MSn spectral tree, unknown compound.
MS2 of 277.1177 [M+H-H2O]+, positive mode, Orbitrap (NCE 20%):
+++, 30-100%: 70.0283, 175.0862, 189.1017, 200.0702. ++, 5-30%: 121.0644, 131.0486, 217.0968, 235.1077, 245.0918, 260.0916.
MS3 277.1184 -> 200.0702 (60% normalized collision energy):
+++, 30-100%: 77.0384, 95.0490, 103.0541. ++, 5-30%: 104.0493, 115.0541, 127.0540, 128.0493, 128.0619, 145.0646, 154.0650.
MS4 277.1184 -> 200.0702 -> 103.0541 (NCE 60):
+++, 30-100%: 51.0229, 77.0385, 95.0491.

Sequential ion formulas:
C14H17N2O4+ -(C2H7NO2)-> C12H10NO2+ -(C4H3NO2)-> C8H7+
Question: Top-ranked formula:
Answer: C14H18N2O5
Question: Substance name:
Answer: aspartame
Question: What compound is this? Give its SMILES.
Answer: COC(=O)C(Cc1ccccc1)NC(=O)C(N)CC(=O)O
